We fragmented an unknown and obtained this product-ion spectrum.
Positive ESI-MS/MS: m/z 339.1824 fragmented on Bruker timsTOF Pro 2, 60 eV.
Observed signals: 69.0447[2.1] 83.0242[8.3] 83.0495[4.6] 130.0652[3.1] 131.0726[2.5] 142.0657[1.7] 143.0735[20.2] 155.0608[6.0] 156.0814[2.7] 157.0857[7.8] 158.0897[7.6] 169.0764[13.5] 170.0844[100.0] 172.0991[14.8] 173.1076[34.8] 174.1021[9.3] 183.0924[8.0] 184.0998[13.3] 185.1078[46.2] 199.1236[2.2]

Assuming [M+H]+, what neutral mass results? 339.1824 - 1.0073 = 338.1751 Da.
38 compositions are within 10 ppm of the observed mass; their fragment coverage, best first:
C9H20F2N10O2 +3.7 ppm, 99%
C19H22N4O2 +2.5 ppm, 98%
C12H19FN10O +7.1 ppm, 97%
C9H23FN10OS -2.9 ppm, 96%
C12H22N10S +0.5 ppm, 93%
Tie-break: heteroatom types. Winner C19H22N4O2 (+2.5 ppm, RDBE 11); runner-up C9H20F2N10O2 needs more element kinds.
Observed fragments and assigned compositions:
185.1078 C12H13N2+, loss of C7H10N2O2
184.0998 C12H12N2+, loss of C7H11N2O2
173.1076 C11H13N2+, loss of C8H10N2O2
172.0991 C11H12N2+, loss of C8H11N2O2
170.0844 C11H10N2+, loss of C8H13N2O2
169.0764 C11H9N2+, loss of C8H14N2O2
143.0735 C10H9N+, loss of C9H14N3O2
Substructure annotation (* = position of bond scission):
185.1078 *CNc1c(C)cnc2c(C)cccc12
184.0998 *CNc1c(C)cnc2c(C)cccc12
173.1076 *Nc1c(C)cnc2c(C)cccc12
172.0991 *Nc1c(C)cnc2c(C)cccc12
Result: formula C19H22N4O2, SMILES C1COC(c2nc(C)no2)C1CNc1c(C)cnc2c(C)cccc12
